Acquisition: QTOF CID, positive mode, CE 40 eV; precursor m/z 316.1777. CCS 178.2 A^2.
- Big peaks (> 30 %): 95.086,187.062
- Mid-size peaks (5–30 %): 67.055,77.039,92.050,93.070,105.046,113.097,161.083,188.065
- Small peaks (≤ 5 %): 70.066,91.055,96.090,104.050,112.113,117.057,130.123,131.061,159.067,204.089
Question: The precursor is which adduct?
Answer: [M+H]+
Question: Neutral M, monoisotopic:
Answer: 315.1695
Question: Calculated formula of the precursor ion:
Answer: C16H22N5O2+
Question: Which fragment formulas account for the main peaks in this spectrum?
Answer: 187.062 C9H7N4O+; 161.083 C8H9N4+; 113.097 C7H13O+; 105.046 C6H5N2+; 95.086 C7H11+; 92.050 C6H6N+; 77.039 C6H5+; 67.055 C5H7+
Question: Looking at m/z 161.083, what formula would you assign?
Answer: C8H9N4+
Question: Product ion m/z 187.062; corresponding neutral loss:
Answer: C7H15NO
Question: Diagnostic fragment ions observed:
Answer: 77.039 = phenyl
Question: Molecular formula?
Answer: C16H21N5O2
Question: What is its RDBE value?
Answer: 9
Question: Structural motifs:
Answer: urea, benzene ring
Question: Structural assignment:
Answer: c1ccccc1-n1ncc(NC(=O)NCC2(C)CCCCO2)n1
